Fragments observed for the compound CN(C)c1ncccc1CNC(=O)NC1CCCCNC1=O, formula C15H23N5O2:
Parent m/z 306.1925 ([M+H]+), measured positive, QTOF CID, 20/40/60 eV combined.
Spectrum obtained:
Strong (> 30 %): m/z 135.093 [C8H11N2+], 178.099 [C9H12N3O+]
Medium (5–30 %): m/z 92.051 [C6H6N+], 129.103 [C6H13N2O+]
Weak (≤ 5 %): m/z 84.082 [C5H10N+], 123.093 [C7H11N2+]
CCS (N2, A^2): 172.6
